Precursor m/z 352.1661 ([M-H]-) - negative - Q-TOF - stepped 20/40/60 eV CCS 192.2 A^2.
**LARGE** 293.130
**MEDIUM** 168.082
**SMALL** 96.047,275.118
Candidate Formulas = C8H23F4N9S (+0.1 ppm), C20H23N3O3 (-1.6 ppm), C15H32ClN3S2 (+2.1 ppm), C16H27N5S2 (+7.3 ppm); 47 CHNOPSFCl formulas within 10 ppm
Formula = C20H23N3O3
Smiles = Cc1cccc(-c2cncc(C(=O)N3CCCC(O)(CC(N)=O)C3)c2)c1
Name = 2-{3-hydroxy-1-[5-(3-methylphenyl)pyridine-3-carbonyl]piperidin-3-yl}acetamide
